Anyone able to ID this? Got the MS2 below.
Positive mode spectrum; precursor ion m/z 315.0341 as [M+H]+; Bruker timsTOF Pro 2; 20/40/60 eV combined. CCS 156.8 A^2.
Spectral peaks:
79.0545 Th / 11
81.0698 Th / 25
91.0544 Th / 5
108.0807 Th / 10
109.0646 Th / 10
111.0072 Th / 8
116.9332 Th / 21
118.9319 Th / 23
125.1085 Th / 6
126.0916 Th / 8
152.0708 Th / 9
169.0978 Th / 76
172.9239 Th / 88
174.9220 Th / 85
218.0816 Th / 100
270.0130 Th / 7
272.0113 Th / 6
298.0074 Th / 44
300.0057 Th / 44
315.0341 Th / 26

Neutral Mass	314.0266
Precursor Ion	C12H16BrN2O3+
Fragments	298.0074 C12H13BrNO3+; 218.0816 C12H12NO3+; 172.9239 C5H2BrO2+; 169.0978 C8H13N2O2+; 116.9332 C3H2Br+; 108.0807 C7H10N+; 81.0698 C6H9+; 79.0545 C6H7+
Formula	C12H15BrN2O3
Groups	amide; piperidine; furan; aryl bromide
Smiles	CC1CCC(C(N)=O)CN1C(=O)c1ccc(Br)o1
Name	1-(5-bromofuran-2-carbonyl)-6-methylpiperidine-3-carboxamide
